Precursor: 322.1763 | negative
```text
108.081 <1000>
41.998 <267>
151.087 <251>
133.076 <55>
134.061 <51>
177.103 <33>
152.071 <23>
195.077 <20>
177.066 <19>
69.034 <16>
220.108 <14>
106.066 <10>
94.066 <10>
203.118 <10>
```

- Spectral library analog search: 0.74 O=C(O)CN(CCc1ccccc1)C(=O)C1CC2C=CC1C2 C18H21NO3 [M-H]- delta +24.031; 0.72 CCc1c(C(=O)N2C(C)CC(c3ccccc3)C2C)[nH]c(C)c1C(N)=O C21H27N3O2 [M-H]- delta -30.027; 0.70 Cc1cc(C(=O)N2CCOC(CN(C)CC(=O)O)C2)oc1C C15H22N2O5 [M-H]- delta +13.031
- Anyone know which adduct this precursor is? [M-H]-
- Based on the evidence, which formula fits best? C16H25N3O4
- Can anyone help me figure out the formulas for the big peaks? 177.103 C10H13N2O-; 151.087 C8H11N2O-; 134.061 C8H8NO-; 133.076 C8H9N2-; 108.081 C7H10N-; 41.998 CNO-
- Which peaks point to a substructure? 41.998 = cyanate
- Top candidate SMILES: CCc1c(C(=O)N2CCOCC2CCOC)[nH]c(C)c1C(N)=O
- Instrument: Orbitrap ID-X
- CE: NCE 60%
